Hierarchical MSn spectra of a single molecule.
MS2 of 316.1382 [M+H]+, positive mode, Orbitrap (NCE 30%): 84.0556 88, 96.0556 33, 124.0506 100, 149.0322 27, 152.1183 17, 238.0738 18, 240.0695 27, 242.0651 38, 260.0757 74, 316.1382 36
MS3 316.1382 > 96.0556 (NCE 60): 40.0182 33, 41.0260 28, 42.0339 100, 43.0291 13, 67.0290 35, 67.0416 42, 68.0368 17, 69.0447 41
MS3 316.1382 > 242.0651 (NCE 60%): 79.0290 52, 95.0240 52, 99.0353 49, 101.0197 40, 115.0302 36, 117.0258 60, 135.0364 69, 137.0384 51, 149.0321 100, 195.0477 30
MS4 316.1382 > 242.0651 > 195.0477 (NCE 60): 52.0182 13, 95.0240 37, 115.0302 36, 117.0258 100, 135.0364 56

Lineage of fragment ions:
C13H17F3N5O+ -(C9H11F3N2O)-> C4H6N3+
C13H17F3N5O+ -(C4H10O)-> C9H7F3N5+ -(CH2FN)-> C8H5F2N4+
Formula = C13H16F3N5O
Smiles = CCCCn1nccc1NC(=O)Cn1ccc(C(F)(F)F)n1
